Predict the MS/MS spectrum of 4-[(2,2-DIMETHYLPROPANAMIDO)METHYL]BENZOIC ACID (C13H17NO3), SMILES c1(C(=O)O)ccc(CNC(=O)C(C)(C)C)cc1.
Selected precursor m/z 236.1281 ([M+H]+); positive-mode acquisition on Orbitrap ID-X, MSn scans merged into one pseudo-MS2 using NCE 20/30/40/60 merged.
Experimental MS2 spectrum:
51.0229 <0.12> "C4H3+"
53.0385 <0.08> "C4H5+"
55.0178 <0.08>
57.0697 <0.10> "C4H9+"
65.0385 <0.05> "C5H5+"
77.0385 <0.13> "C6H5+"
79.0542 <0.13> "C6H7+"
89.0385 <0.05> "C7H5+"
90.0463 <0.02> "C7H6+"
95.0491 <0.54> "C6H7O+"
107.0492 <1.00> "C7H7O+"
135.0440 <0.86> "C8H7O2+"
218.1175 <0.05> "C13H16NO2+"
236.1279 <0.74> "C13H18NO3+"
